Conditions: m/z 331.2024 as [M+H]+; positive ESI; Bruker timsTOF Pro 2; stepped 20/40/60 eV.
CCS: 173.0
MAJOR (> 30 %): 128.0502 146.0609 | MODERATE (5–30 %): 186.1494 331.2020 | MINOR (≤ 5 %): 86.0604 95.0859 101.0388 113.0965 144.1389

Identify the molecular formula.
C19H26N2O3
Can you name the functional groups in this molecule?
amide; lactam; benzene ring
Compound:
N-methyl-N-[2-(oxan-4-yl)ethyl]-2-(2-oxo-1,2,3,4-tetrahydroquinolin-4-yl)acetamide
Give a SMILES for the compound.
CN(CCC1CCOCC1)C(=O)CC1CC(=O)Nc2ccccc21
